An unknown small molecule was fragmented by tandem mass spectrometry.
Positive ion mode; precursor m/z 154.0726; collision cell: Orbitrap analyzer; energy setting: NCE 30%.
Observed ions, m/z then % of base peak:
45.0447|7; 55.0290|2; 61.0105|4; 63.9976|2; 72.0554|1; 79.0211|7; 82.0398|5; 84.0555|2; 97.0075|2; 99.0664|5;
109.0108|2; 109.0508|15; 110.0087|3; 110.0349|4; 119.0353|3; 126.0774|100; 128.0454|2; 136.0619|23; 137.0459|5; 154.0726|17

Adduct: [M+H]+
Neutral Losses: H2O (water) to 136.0619, CO (carbon monoxide) to 126.0774, CH3NO (formamide (or NH3 + CO)) to 109.0508
Formula: C5H7N5O
Smiles: Nc1ncnc(N)c1NC=O
